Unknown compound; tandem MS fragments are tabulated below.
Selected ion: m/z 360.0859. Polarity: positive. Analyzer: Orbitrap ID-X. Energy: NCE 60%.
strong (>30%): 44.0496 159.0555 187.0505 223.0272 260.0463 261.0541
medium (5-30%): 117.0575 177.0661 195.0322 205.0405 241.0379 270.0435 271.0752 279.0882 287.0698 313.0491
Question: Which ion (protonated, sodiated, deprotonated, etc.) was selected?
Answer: [M+H]+
Question: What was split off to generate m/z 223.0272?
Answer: C6H7N3O
Question: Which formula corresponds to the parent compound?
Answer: C16H14ClN5O3
Question: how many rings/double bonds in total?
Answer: 12
Question: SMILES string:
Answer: NC(=O)c1ccc(NC(=O)c2ccc(Cl)c(N3CCNC3=O)c2)cn1
Question: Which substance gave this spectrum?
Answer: 5-[4-chloro-3-(2-oxoimidazolidin-1-yl)benzamido]pyridine-2-carboxamide
